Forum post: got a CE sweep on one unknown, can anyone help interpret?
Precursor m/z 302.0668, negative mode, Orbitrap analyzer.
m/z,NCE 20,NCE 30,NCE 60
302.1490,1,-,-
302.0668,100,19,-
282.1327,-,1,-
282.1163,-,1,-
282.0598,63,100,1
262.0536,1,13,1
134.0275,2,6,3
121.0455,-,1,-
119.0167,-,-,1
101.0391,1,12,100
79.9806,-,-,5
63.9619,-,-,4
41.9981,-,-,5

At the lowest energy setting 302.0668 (C13H14F2NO3S-) is the base peak; at the highest, 101.0391 (C8H5-) is.
Adduct: [M-H]-
Fragments: 282.0598 C13H13FNO3S-; 262.0536 C13H12NO3S-; 101.0391 C8H5-
Formula: C13H15F2NO3S
Smiles: CC1(S(=O)(=O)NC(=O)C(F)(F)Cc2ccccc2)CC1
